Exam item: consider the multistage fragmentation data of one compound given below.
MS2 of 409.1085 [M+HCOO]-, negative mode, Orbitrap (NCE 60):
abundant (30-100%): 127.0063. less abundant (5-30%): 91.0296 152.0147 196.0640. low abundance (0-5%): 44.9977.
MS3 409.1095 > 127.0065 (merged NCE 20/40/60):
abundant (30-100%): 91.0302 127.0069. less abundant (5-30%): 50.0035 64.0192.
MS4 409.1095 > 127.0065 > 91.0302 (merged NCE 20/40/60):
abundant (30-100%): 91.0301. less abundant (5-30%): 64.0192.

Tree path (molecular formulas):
C18H19ClFN4O4- -(C13H15FN2O4)-> C5H4ClN2- -(ClH)-> C5H3N2-
formula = C17H18ClFN4O2
smiles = COc1ccc(NC(=O)N2CCN(c3ccncc3Cl)CC2)cc1F
